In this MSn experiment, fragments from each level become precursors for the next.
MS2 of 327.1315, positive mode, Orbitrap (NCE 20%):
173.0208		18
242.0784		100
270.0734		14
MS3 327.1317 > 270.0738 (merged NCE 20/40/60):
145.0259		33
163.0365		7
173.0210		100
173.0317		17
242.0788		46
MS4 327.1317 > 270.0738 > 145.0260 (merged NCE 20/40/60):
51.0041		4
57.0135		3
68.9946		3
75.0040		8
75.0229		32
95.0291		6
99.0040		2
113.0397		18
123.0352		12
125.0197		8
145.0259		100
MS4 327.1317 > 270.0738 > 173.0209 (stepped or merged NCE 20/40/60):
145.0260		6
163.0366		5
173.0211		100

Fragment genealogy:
C16H18F3N2O2+ -(C3H7N)-> C13H11F3NO2+ -(C6H7NO2)-> C7H4F3+
C16H18F3N2O2+ -(C3H7N)-> C13H11F3NO2+ -(C5H7NO)-> C8H4F3O+
1. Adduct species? [M+H]+
2. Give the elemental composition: C16H17F3N2O2
3. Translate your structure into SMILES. O=C(NC1CC1)C1CCCN1C(=O)c1cccc(C(F)(F)F)c1
